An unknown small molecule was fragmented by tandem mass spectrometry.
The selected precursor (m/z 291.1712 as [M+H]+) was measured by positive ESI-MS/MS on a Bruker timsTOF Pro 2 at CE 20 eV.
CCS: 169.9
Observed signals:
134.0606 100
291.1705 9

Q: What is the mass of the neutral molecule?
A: 290.1630
Q: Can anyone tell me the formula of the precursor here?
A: C16H23N2O3+
Q: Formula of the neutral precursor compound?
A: C16H22N2O3
Q: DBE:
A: 7
Q: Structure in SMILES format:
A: COC(=O)C1(NC(=O)CCc2ccccn2)CCCCC1
